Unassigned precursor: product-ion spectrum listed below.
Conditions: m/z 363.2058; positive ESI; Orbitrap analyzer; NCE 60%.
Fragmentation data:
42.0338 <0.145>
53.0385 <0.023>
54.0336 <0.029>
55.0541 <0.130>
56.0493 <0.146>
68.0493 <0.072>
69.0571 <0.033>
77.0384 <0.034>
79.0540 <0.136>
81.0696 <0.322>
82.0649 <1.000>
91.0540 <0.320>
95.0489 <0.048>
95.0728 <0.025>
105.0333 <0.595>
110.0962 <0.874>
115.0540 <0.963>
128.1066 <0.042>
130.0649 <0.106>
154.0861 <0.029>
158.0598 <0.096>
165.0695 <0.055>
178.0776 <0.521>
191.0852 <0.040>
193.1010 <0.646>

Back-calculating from [M+H]+, 363.2058 - 1.0073 yields a neutral mass of 362.1985 Da.
With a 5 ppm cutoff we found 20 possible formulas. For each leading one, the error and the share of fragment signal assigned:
C16H23FN8O +1.8 ppm, 99%
C23H26N2O2 -2.5 ppm, 100%
C19H22N8 +4.9 ppm, 87%
Parsimony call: C23H26N2O2 (-2.5 ppm, RDBE 12) beats C16H23FN8O, which covers the fragments equally but needs more heteroatom kinds.
Reading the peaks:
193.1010 C15H13+, loss of C8H14N2O2
178.0776 C14H10+, loss of C9H17N2O2
115.0540 C9H7+, loss of C14H20N2O2
110.0962 C7H12N+, loss of C16H15NO2
82.0649 C5H8N+, loss of C18H19NO2
Pieces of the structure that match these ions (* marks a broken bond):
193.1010 *CCc1ccccc1C(*)c1ccccc1
178.0776 *Cc1ccccc1C(*)c1ccccc1
110.0962 *C1CN2CCC1CC2
82.0649 *C1CCN(*)CC1
The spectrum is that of Solifenacin, C23H26N2O2, SMILES O=C(OC1CN2CCC1CC2)N1CCc2ccccc2C1c1ccccc1.
